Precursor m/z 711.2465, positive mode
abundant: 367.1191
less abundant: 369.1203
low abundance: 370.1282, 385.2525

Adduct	[2M+Na]+
Formula	C19H21ClN2O2
Instrument	Bruker timsTOF Pro 2
Collision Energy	40 eV
Ccs	255.8
